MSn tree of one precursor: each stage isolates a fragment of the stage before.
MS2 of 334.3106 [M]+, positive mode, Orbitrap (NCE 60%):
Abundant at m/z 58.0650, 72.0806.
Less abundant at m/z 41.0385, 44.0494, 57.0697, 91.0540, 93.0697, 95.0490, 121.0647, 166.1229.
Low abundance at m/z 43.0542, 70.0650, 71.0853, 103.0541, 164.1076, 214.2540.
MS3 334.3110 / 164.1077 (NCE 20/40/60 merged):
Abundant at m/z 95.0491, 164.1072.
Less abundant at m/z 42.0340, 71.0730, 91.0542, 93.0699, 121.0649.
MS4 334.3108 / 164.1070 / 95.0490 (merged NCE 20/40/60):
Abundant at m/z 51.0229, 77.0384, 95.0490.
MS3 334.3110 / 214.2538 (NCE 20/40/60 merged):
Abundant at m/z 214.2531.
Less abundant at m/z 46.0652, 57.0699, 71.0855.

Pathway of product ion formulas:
C22H40NO+, minus C12H26 gives C10H14NO+, minus C4H7N gives C6H7O+
C22H40NO+, minus C8H8O gives C14H32N+
What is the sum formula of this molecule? C22H40NO+. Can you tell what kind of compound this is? Benzenoids > Phenol ethers. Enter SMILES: CCCCCCCCCCCC[N+](C)(C)CCOc1ccccc1. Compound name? Domiphen.
